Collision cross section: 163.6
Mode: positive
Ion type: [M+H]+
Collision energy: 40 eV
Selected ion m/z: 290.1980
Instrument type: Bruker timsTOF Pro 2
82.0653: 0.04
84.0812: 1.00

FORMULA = C15H23N5O
RDBE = 7
SMILES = CN1CCCC1C(=O)N1CCC(Nc2cccnn2)CC1
